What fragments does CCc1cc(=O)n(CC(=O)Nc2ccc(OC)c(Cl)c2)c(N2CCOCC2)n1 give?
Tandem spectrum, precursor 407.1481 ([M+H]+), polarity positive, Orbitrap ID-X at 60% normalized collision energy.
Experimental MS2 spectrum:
mz,intensity,formula
44.049,2,C2H6N+
98.060,11,
123.055,9,C6H7N2O+
124.075,3,C7H10NO+
133.063,2,C7H7N3+
137.071,4,C7H9N2O+
148.039,6,C8H6NO2+
163.062,9,
166.097,46,C8H12N3O+
192.113,19,C10H14N3O+
210.124,100,C10H16N3O2+
